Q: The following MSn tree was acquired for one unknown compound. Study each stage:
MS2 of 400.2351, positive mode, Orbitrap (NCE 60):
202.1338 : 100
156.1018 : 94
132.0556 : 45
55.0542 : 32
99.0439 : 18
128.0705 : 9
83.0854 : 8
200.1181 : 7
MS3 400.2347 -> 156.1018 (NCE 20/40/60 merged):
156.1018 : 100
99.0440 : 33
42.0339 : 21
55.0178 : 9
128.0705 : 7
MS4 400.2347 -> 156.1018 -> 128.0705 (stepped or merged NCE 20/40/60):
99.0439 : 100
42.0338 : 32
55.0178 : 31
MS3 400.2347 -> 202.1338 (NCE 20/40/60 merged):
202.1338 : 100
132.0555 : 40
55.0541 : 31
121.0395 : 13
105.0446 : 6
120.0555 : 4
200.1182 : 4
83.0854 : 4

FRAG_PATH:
C21H30N5O3+ -(C13H16N4O)-> C8H14NO2+ -(C2H4)-> C6H10NO2+
1. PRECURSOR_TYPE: [M+H]+
2. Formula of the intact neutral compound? C21H29N5O3
3. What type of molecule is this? Azaspirodecane derivatives
4. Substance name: 8-({3-[6-(3-methylpiperidin-1-yl)pyridin-3-yl]-1,2,4-oxadiazol-5-yl}methyl)-1,4-dioxa-8-azaspiro[4.5]decane
5. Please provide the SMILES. CC1CCCN(c2ccc(-c3noc(CN4CCC5(CC4)OCCO5)n3)cn2)C1
